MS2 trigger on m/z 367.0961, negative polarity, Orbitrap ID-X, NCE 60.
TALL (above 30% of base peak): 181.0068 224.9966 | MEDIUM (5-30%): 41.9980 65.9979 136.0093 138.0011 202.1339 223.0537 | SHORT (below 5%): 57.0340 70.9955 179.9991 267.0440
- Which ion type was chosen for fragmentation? [M-H]-
- Best-fit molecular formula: C16H20N2O6S
- Note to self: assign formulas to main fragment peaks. 224.9966 C8H5N2O4S-, 223.0537 C10H11N2O2S-, 181.0068 C7H5N2O2S-, 136.0093 C6H4N2S-, 41.9980 CNO-
- Tentative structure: c1(C(=O)O)sc2[nH]c(=O)n(C(C)(C)C(=O)OC(C)(C)C)c(=O)c2c1C
